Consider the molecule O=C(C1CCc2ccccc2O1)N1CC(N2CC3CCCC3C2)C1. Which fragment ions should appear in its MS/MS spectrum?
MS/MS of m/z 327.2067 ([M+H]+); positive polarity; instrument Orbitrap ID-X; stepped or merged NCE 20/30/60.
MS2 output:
+++, over 30%	150.128 327.207
++, 5 to 30%	81.070 95.085 105.070 124.112 133.065
+, up to 5%	56.049 58.065 67.054 68.049 70.065 93.070 166.147 216.102
